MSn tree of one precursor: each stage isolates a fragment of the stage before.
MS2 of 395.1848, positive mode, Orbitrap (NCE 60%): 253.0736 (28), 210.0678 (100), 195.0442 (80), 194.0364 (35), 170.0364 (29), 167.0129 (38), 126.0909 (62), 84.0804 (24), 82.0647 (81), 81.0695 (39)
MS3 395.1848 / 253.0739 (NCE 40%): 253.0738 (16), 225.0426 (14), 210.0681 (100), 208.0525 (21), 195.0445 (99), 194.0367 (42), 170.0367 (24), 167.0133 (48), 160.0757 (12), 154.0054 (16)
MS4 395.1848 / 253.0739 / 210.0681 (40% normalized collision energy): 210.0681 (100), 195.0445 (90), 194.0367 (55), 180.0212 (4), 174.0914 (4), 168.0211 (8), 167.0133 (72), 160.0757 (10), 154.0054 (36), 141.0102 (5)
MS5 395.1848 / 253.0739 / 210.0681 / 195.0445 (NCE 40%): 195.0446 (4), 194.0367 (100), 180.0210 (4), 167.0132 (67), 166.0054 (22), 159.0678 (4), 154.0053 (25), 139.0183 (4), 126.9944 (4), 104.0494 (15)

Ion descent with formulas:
C19H28ClN4O3+, minus C7H14N2O gives C12H14ClN2O2+, minus CHNO gives C11H13ClNO+, minus CH3 gives C10H10ClNO+
Adduct: [M+H]+
Formula: C19H27ClN4O3
Smiles: COc1ccc(Cl)cc1N1CCC(NC(=O)N2CCC(CC(N)=O)CC2)C1
